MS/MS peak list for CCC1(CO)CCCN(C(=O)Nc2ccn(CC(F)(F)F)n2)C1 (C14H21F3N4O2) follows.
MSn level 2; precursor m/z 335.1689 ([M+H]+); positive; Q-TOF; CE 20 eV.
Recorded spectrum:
DOMINANT [>30%]:
166.0598 [C5H7F3N3+] 170.1186 [C9H16NO2+] 335.1689 [C14H22F3N4O2+]
INTERMEDIATE [5-30%]:
126.1280 [C8H16N+] 144.1392 [C8H18NO+]
MINOR [<5%]:
88.0396 114.0550 152.1081 192.0392 [C6H5F3N3O+] 317.1643
